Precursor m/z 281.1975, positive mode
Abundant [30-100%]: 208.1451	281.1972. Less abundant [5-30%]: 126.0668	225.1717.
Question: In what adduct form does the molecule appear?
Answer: [M+H]+
Question: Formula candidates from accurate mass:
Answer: C14H24N4O2 (+1.1 ppm), C9H25ClN8 (+4.1 ppm), C12H23F3N4 (+9.8 ppm); 7 CHNOPSFCl formulas within 10 ppm
Question: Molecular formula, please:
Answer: C14H24N4O2
Question: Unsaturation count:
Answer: 5
Question: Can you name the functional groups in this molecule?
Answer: amide
Question: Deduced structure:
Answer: N(C(=O)CC)C1CCCCC1Cc1nn(C)c(=O)n1C
Question: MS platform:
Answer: Bruker timsTOF Pro 2
Question: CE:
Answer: 20 eV
Question: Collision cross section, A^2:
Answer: 167.9
